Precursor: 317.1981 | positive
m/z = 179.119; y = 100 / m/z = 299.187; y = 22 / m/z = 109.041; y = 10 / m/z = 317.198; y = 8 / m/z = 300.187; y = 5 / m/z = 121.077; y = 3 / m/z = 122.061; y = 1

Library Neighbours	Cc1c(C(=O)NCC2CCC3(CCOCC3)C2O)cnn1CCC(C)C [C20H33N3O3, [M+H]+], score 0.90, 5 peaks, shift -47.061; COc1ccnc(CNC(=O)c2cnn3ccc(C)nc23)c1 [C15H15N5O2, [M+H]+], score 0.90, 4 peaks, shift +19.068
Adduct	[M+H]+
Candidate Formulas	C10H24N10S (+0.7 ppm), C17H24N4O2 (+2.8 ppm), C16H29ClN2O2 (-2.9 ppm), C12H25ClN8 (+5.5 ppm), C10H21FN10O (+7.7 ppm); 19 CHNOPSFCl formulas within 10 ppm
Formula	C17H24N4O2
Fragments	299.187 C17H23N4O+; 179.119 C10H15N2O+; 121.077 C7H9N2+; 109.041 C5H5N2O+
Neutral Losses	H2O (water) to 299.187
Rdbe	8
Smiles	CCC(CC)n1ncc(C(=O)NC(CO)c2ccccn2)c1C
Instrument	Bruker timsTOF Pro 2
Collision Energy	20 eV
Ccs	181.6
